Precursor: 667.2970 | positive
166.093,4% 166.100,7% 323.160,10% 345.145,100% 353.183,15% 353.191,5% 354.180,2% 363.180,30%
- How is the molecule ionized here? [2M+Na]+
- Assigned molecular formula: C17H18N6O
- DBE: 12
- Write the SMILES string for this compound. Cc1ccnn1-c1ccc(C(=O)N2CCn3c(C)nnc3C2)cc1
- Name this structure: 5-methyl-1-(4-{3-methyl-5H,6H,7H,8H-[1,2,4]triazolo[4,3-a]pyrazine-7-carbonyl}phenyl)-1H-pyrazole
- Instrument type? Bruker timsTOF Pro 2
- Which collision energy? 20/40/60 eV combined
- CCS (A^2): 251.3
